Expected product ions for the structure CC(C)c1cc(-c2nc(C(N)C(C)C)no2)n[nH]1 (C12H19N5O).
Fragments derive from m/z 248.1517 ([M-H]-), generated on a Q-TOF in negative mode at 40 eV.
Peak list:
HIGH (30-100%): 109.078 / 134.036 / 134.073 / 135.043
MID (5-30%): 118.041 / 119.050 / 150.067 / 177.078
LOW (0-5%): 93.047 / 94.053
CCS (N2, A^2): 166.9
